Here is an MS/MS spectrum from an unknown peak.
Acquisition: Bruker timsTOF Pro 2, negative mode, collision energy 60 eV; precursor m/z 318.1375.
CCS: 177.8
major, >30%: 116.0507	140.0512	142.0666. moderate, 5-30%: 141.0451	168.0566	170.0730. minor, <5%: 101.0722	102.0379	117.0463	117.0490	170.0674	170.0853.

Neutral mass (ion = [M-H]-): 318.1375 + 1.0073 = 319.1448 Da.
10 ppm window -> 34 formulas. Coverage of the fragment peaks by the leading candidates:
C16H22N3O2P -0.6 ppm, 98%
C15H18FN5O2 +1.0 ppm, 99%
C15H21N5OS -6.0 ppm, 99%
Coverage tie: C15H18FN5O2 and C15H21N5OS. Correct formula C15H18FN5O2, mass error +1.0 ppm, RDBE 9.
Candidate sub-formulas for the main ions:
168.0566 C10H6N3-, loss of C5H11FN2O2
142.0666 C10H8N-, loss of C5H9FN4O2
The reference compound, c1ccc(F)c(Cn2nccc2NC(=O)NCCNC(C)=O)c1, has the formula C15H18FN5O2.
